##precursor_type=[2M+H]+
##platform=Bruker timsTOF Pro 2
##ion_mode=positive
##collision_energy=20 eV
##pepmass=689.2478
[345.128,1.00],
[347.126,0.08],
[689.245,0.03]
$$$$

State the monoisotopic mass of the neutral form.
344.1195
Identify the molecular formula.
C18H20N2O3S
